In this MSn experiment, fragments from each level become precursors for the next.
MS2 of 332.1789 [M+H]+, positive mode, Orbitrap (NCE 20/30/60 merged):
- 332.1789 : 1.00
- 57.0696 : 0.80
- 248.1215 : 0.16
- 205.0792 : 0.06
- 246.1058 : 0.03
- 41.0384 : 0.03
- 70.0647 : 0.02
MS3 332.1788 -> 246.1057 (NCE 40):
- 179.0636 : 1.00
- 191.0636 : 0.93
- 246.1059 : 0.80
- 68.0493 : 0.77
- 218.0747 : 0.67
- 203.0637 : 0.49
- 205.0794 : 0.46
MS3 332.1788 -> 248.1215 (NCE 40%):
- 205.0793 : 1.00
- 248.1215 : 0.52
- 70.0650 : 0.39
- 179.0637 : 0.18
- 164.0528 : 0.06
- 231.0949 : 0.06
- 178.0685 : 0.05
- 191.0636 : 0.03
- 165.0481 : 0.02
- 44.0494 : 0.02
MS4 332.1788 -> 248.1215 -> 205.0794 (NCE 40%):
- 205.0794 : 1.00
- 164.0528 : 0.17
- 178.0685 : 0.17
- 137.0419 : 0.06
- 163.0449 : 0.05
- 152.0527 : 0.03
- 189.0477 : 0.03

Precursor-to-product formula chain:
C18H26N3OS+ -(C5H10O)-> C13H16N3S+
C18H26N3OS+ -(C5H8O)-> C13H18N3S+ -(C2H5N)-> C11H13N2S+
1. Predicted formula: C18H25N3OS
2. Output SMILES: Cc1ccc(C)c2sc(N3CCN(C(=O)C(C)(C)C)CC3)nc12
